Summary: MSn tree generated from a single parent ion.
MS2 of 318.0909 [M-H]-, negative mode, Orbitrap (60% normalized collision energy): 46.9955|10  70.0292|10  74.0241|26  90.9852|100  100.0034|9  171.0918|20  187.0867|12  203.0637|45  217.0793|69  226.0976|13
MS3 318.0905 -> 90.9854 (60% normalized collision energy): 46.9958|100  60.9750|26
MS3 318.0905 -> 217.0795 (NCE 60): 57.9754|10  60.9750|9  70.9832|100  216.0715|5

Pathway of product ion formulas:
C15H16N3O3S- -(C3H3NO3)-> C12H13N2S-
Question: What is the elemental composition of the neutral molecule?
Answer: C15H17N3O3S
Question: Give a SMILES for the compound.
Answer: N#Cc1cc2c(nc1SCC(=O)NCC(=O)O)CCCCC2
